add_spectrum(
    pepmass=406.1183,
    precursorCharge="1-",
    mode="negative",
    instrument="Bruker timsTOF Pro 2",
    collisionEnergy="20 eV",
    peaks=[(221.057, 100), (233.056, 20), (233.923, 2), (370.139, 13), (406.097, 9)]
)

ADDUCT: [M+Cl]-
FORMULA: C19H21N3O5
GROUPS: amide; lactam; methoxy; benzene ring; furan
SMILES: COc1ccc(C)cc1N1CC(C(=O)NCc2ccc(C(N)=O)o2)CC1=O
